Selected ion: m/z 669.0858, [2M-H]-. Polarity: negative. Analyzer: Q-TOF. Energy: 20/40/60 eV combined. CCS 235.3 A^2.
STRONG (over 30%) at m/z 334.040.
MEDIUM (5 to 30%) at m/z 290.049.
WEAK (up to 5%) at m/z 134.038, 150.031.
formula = C15H13NO6S
fragments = 290.049 C14H12NO4S-
name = 3-(2,3-dihydro-1,4-benzodioxine-5-sulfonamido)benzoic acid
smiles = O=C(O)c1cccc(NS(=O)(=O)c2cccc3c2OCCO3)c1
